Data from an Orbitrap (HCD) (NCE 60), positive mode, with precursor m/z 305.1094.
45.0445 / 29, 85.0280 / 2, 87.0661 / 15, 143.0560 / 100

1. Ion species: [M+H]+
2. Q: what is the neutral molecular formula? C10H16N4O7
3. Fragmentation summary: 143.0560 C4H7N4O2+
4. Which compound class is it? Organic oxygen compounds > Organooxygen compounds
5. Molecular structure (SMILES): C1(Oc2c(N)[nH]c(N)nc2=O)OC(CO)C(O)C(O)C1O
6. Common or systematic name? Vicine
